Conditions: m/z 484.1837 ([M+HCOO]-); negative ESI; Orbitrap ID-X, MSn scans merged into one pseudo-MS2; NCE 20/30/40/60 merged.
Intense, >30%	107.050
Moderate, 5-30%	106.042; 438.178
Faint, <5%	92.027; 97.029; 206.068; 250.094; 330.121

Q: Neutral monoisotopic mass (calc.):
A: 439.1856
Q: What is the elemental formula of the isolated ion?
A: C23H26N5O7-
Q: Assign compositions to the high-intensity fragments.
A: 438.178 C22H24N5O5-, 107.050 C7H7O-, 106.042 C7H6O-
Q: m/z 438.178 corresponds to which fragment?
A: C22H24N5O5-
Q: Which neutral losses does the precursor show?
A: CH2O2 (formic acid from the adduct) to 438.178
Q: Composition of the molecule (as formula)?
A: C22H25N5O5
Q: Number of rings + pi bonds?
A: 13
Q: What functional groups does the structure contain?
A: alcohol; benzene ring; furan; imidazole; pyrimidine
Q: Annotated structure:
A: Cc1ccccc1OCC(O)Cn1c(NCc2ccco2)nc2c1c(=O)n(C)c(=O)n2C
